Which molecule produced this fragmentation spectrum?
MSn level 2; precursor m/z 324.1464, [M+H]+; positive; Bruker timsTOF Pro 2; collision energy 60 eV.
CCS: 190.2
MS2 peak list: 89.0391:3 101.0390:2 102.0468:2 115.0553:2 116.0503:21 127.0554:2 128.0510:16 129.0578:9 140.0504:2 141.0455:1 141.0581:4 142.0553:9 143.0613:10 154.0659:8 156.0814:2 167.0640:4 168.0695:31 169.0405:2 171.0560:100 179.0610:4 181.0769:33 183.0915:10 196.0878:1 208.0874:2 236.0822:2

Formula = C17H17N5O2
Smiles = Cc1c(C(=O)NC2CCC2O)nnn1-c1cccc2ncccc12
